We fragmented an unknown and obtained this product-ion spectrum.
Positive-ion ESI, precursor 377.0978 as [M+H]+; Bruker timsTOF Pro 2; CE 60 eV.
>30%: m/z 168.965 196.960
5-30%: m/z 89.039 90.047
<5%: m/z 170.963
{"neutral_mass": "376.0899", "precursor_ion": "C17H22BrN4O+", "fragments": "196.960 C8H6BrO+, 168.965 C7H6Br+, 90.047 C7H6+, 89.039 C7H5+", "formula": "C17H21BrN4O", "smiles": "Cc1cc(C(=O)N2CCn3c(CC(C)C)nnc3C2)ccc1Br"}
